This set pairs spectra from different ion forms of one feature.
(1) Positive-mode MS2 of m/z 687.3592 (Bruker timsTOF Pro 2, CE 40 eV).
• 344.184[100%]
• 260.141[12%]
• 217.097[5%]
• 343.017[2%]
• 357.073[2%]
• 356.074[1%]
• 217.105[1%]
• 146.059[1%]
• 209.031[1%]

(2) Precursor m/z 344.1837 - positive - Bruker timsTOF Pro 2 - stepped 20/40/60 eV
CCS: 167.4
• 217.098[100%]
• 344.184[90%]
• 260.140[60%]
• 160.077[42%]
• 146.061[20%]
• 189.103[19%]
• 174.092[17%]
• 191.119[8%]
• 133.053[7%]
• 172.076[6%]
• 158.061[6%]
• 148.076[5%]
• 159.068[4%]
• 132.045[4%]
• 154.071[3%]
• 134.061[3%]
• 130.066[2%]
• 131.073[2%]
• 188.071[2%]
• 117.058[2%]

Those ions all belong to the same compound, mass 343.1760 from 687.3592 as [2M+H]+; 343.1764 from 344.1837 as [M+H]+.
Which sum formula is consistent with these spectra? C16H21N7O2. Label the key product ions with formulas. from the [2M+H]+ precursor, 344.184 C16H22N7O2+; 260.141 C14H18N3O2+; 217.097 C12H13N2O2+. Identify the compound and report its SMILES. CC(NC(=O)N1CC2CC(C1)c1cccc(=O)n1C2)c1nnnn1C.
